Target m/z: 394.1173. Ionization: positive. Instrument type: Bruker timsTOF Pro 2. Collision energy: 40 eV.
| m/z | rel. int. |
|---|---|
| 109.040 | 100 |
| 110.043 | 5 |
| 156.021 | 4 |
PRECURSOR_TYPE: [M+H]+
Which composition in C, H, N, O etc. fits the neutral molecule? C18H20ClN3O5
Give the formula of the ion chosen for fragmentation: C18H21ClN3O5+
Identify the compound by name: 2-{2-chloro-4-[3-methyl-1-(oxan-4-yl)-1H-pyrazole-5-amido]phenoxy}acetic acid
In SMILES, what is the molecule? Cc1cc(C(=O)Nc2ccc(OCC(=O)O)c(Cl)c2)n(C2CCOCC2)n1
